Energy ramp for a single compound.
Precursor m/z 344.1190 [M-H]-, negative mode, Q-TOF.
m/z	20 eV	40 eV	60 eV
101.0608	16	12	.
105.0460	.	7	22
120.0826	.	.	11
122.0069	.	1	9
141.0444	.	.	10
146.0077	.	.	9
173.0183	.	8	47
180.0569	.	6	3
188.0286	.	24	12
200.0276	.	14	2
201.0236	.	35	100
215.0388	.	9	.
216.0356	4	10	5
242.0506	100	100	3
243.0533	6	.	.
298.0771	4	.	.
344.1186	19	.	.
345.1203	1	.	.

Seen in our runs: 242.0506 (C11H8N5S-) tops the low-energy scan, 201.0236 (C9H5N4S-) tops the high-energy scan.
Fragments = 242.0506 C11H8N5S-; 201.0236 C9H5N4S-; 101.0608 C5H9O2-
Formula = C16H19N5O2S
Smiles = CCOC(=O)C(C)C(C)Nc1ccc2nnc(-c3ccsc3)n2n1
Name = ethyl 2-methyl-3-{[3-(thiophen-3-yl)-[1,2,4]triazolo[4,3-b]pyridazin-6-yl]amino}butanoate
